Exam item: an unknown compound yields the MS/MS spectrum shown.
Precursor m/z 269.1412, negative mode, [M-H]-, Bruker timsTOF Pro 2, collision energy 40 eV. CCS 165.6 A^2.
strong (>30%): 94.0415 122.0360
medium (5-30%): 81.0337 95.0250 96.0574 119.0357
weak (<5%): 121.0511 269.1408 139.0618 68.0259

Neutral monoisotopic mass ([M-H]-): 269.1412 + 1.0073 = 270.1485 Da
16 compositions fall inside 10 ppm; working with C15H18N4O (+1.5 ppm; RDBE 9).
Annotated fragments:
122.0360 C5H4N3O-, loss of C10H13N
121.0511 C5H5N4-, loss of C10H12O
119.0357 C5H3N4-, loss of C10H14O
96.0574 C4H6N3-, loss of C11H11NO
94.0415 C4H4N3-, loss of C11H13NO
81.0337 C5H5O-, loss of C10H12N4
The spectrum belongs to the C15H18N4O compound O=C(CCc1nnc[nH]1)NC(c1ccccc1)C1CC1.
